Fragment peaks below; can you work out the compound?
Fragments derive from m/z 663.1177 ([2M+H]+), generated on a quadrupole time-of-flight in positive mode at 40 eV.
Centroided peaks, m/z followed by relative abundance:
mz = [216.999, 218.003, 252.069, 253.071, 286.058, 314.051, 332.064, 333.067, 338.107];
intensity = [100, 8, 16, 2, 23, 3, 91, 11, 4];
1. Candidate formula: C13H17NO5S2
2. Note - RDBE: 6
3. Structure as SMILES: C(c1cc(C(=O)N2CCCC2C(=O)O)sc1C)S(C)(=O)=O
